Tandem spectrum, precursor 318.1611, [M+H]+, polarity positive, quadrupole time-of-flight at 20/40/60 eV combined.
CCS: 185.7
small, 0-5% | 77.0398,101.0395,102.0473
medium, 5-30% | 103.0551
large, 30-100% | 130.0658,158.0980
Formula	C20H19N3O
Smiles	C#Cc1cccc(N(CC)Cc2nnc(-c3ccc(C)cc3)o2)c1
